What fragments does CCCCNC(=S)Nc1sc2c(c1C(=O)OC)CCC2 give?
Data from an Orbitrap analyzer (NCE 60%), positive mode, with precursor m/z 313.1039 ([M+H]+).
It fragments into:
Dominant, 30-100%: [166.0321]
Intermediate, 5-30%: [57.0698, 104.0493, 138.0370, 207.9886]
Minor, 0-5%: [111.0261, 191.0273]
